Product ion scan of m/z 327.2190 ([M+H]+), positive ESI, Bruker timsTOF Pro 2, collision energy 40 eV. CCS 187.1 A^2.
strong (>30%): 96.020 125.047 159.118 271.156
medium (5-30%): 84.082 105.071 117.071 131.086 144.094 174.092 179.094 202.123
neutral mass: 326.2107
formula: C19H26N4O
precursor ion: C19H27N4O+
smiles: Cc1ccccc1C1CCN(C(=O)c2ncn(C(C)(C)C)n2)CC1
